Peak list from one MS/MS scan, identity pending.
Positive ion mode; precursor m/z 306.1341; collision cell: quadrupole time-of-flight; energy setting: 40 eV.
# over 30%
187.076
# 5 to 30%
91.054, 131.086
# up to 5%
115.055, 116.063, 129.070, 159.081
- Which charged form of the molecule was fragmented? [M+H]+
- Formula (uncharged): C16H19NO5
- What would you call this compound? (2S,3R)-3-hydroxy-2-[(3,4,7-trimethyl-1-benzofuran-2-yl)formamido]butanoic acid
- Structural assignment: Cc1ccc(C)c2c(C)c(C(=O)NC(C(=O)O)C(C)O)oc12
